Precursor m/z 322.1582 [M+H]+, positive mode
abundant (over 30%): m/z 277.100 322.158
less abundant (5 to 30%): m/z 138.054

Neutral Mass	321.1511
Candidate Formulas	C16H23N3O2S (-0.5 ppm), C15H25ClFNO3 (+0.7 ppm), C10H22F3N3O5 (-0.7 ppm); 16 CHNOPSFCl formulas within 5 ppm
Formula	C16H23N3O2S
Smiles	Cc1ccc2c(c1)NC(=O)C(CC(=O)NCCCN(C)C)S2
Instrument	Orbitrap ID-X
Collision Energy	NCE 20
